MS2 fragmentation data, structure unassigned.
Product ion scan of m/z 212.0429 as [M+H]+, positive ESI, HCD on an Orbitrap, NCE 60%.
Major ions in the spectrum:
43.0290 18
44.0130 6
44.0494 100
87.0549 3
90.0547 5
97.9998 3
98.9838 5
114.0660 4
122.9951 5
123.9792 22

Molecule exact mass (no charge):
211.0358
Which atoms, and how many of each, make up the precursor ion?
C4H11N3O5P+
Fragment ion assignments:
122.9951 CH4N2O3P+; 90.0547 C3H8NO2+; 44.0494 C2H6N+; 44.0130 CH2NO+; 43.0290 CH3N2+
Looking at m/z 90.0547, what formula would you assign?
C3H8NO2+
If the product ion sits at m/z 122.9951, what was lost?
C3H7NO2
Best-fit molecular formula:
C4H10N3O5P
Calc. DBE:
2
Class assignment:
Organic acids and derivatives > Carboxylic acids and derivatives > Amino acids, peptides, and analogues
Natural-product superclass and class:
Amino acids and Peptides / Small peptides
Which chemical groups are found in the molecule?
carboxylic acid; guanidine
Best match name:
Phosphocreatine
Any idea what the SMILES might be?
CN(CC(=O)O)C(N)=NP(=O)(O)O
